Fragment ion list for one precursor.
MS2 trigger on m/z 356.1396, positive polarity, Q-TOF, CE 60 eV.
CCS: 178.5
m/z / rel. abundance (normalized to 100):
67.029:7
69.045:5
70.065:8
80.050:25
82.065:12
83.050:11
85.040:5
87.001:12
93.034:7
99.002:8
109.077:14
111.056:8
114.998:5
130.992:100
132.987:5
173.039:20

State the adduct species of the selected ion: [M+H]+
Formula: C14H21N5O4S
SMILES: Cc1noc(C2CCC(CNS(=O)(=O)c3cn(C(C)C)cn3)O2)n1
